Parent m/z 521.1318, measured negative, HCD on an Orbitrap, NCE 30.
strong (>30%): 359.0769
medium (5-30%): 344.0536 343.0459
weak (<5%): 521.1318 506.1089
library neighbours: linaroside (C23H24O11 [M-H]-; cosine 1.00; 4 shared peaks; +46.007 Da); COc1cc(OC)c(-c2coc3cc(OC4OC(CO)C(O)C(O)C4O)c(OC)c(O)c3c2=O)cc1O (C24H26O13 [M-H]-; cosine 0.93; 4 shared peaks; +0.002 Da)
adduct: [M-H]-
formula: C24H26O13
neutral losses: CH3 (a methyl radical) to 506.1089, C6H10O5 (an anhydrohexose) to 359.0769
class: Isoflavonoids
np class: Shikimates and Phenylpropanoids > Isoflavonoids > Isoflavones
groups: phenol; alcohol; methoxy; glycoside; benzene ring
smiles: c1(O)c(OC)c(OC2OC(CO)C(O)C(O)C2O)cc2occ(-c3cc(O)c(OC)c(OC)c3)c(=O)c12
name: Iridin
